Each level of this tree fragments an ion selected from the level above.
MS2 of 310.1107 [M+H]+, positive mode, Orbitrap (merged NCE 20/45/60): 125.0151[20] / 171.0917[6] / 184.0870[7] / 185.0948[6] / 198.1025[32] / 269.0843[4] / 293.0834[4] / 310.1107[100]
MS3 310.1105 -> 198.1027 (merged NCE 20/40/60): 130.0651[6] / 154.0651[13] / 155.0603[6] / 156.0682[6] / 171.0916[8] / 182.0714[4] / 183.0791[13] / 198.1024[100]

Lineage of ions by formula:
C18H17ClN3+ -(C6H5Cl)-> C12H12N3+
1. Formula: C18H16ClN3
2. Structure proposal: Cc1cc2n(n1)C(c1ccc(Cl)cc1)Nc1c(C)cccc1-2
